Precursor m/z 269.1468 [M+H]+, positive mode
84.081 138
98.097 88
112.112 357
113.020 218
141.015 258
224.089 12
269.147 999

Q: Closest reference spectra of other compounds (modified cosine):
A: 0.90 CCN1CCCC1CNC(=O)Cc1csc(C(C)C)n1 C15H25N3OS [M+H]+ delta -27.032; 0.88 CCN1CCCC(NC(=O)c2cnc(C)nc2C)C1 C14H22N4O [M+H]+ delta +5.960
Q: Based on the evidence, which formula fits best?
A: C14H18F2N2O
Q: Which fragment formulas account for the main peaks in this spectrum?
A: 141.015 C7H3F2O+, 113.020 C6H3F2+, 112.112 C7H14N+
Q: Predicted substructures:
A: amide; tertiary amine; benzene ring; pyrrolidine; aryl fluoride
Q: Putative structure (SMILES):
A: CCN1CCCC1CNC(=O)c1cc(F)cc(F)c1
Q: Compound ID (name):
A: N-[(1-ethylpyrrolidin-2-yl)methyl]-3,5-difluorobenzamide
Q: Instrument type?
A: Bruker timsTOF Pro 2
Q: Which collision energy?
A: stepped 20/40/60 eV
Q: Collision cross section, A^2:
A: 160.0
